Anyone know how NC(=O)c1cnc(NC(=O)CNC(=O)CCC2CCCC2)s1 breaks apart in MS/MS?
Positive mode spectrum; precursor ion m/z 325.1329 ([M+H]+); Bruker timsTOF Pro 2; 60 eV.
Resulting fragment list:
74.006 12
77.039 11 C6H5+
79.055 54 C6H7+
81.070 15 C6H9+
86.006 3 C3H4NS+
91.054 9 C7H7+
97.102 7 C7H13+
99.001 7 C3H3N2S+
101.017 100 C3H5N2S+
103.013 6
107.086 13 C8H11+
113.017 5 C4H5N2S+
126.996 19 C4H3N2OS+
144.023 57 C4H6N3OS+
146.018 3
156.024 3 C5H6N3OS+
Collision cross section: 182.4
